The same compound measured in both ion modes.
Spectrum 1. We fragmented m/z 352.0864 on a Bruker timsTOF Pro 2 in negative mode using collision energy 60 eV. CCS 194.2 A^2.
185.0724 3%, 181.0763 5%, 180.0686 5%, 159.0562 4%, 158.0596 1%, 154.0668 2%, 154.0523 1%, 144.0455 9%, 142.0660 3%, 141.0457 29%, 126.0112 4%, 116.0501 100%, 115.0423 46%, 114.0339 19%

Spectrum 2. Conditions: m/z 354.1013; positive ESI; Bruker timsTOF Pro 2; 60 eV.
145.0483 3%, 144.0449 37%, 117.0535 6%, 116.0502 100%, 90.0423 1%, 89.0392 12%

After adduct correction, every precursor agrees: 353.0937 from 352.0864 as [M-H]-; 353.0940 from 354.1013 as [M+H]+.
Which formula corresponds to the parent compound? C19H16ClN3O2. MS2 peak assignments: from the [M-H]- precursor, 144.0455 C9H6NO-; 141.0457 C9H5N2-; 116.0501 C8H6N-; 115.0423 C8H5N-; 114.0339 C8H4N-. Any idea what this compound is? N-[1-(3-chlorophenyl)-2-oxopyrrolidin-3-yl]-1H-indole-6-carboxamide. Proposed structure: O=C(NC1CCN(c2cccc(Cl)c2)C1=O)c1ccc2cc[nH]c2c1.
